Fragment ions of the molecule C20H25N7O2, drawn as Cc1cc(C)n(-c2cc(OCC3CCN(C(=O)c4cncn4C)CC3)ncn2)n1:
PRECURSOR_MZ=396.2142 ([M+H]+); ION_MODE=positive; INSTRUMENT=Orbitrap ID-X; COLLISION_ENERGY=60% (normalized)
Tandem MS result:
large (>30%)	109.0393 [C5H5N2O+]
medium (5-30%)	81.0444 [C4H5N2+] 97.0757 [C5H9N2+]
small (<5%)	191.0925 [C9H11N4O+]
